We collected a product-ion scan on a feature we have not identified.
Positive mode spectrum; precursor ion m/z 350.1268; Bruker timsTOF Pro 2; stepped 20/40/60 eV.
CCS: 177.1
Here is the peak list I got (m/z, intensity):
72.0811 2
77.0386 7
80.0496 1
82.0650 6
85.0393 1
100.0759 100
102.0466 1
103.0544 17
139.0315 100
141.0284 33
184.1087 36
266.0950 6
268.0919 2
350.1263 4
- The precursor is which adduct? [M+H]+
- Dominant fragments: 184.1087 C8H14N3O2+, 139.0315 C8H8Cl+, 100.0759 C5H10NO+
- Identify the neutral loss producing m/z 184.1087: C9H7ClO
- Do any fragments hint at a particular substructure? 100.0759 = methylene-morpholinium, 77.0386 = phenyl
- Which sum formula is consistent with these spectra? C17H20ClN3O3
- Which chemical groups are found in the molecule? amide; benzene ring; morpholine; aryl chloride
- Putative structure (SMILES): Cc1noc(C2C(C)OCCN2C(=O)Cc2cccc(C)c2Cl)n1
- Which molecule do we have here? 2-(2-chloro-3-methylphenyl)-1-[(2R,3S)-2-methyl-3-(3-methyl-1,2,4-oxadiazol-5-yl)morpholin-4-yl]ethan-1-one
